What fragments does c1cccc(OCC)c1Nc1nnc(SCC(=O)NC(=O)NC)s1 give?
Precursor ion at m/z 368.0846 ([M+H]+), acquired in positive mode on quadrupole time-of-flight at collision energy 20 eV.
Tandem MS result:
strong (>30%): 337.0429
medium (5-30%): 294.0372 339.0396
weak (<5%): 180.0484 311.0645
Collision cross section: 187.1
